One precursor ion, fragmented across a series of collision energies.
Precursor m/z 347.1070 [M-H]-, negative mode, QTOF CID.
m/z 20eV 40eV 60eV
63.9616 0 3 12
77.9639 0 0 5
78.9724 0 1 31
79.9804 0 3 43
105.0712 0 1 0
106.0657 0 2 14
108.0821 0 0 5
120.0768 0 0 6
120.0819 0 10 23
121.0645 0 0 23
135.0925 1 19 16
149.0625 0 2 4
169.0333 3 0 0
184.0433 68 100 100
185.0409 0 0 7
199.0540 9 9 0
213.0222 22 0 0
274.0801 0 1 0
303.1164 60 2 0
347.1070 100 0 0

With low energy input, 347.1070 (C17H19N2O4S-) is the prominent product ion; with high energy input, 184.0433 (C8H10NO2S-) is.
{"formula": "C17H20N2O4S", "name": "3-{[(3-ethylpyridin-2-yl)methyl]sulfamoyl}-4,5-dimethylbenzoic acid", "smiles": "CCc1cccnc1CNS(=O)(=O)c1cc(C(=O)O)cc(C)c1C"}
